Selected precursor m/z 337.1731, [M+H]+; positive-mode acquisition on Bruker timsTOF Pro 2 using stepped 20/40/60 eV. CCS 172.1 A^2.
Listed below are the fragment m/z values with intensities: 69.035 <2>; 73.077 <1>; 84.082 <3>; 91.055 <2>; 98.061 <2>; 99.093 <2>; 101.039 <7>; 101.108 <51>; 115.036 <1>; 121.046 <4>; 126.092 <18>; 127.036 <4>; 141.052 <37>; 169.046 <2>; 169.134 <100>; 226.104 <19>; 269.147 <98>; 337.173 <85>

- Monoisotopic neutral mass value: 336.1649
- Peak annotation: 269.147 C14H19F2N2O+, 169.134 C9H17N2O+, 101.108 C5H13N2+
- What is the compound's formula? C18H22F2N2O2
- Number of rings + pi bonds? 8
- Which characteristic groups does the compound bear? amide, benzene ring, aryl fluoride
- Structure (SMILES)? O=C(CCc1cccc(F)c1F)N1CCCN(C(=O)C2CC2)CC1
- Proper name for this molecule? 1-(4-cyclopropanecarbonyl-1,4-diazepan-1-yl)-3-(2,3-difluorophenyl)propan-1-one
